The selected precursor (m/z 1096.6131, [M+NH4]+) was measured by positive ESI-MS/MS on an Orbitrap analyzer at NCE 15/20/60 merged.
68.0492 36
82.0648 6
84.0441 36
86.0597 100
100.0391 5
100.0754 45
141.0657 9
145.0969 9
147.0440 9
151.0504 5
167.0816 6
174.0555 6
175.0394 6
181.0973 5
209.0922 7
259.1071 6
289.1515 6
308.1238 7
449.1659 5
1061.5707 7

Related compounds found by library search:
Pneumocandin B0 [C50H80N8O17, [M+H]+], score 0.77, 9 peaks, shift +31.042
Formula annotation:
C51H82N8O17
Natural-product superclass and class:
Amino acids and Peptides; Oligopeptides; Cyclic peptides
Give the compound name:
Pneumocandin A0
Predicted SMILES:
CCC(C)CC(C)CCCCCCCCC(=O)NC1CC(O)C(O)NC(=O)C2C(O)C(C)CN2C(=O)C(C(O)CC(N)=O)NC(=O)C(C(O)C(O)c2ccc(O)cc2)NC(=O)C2CC(O)CN2C(=O)C(C(C)O)NC1=O
Detected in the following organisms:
Glarea lozoyensis
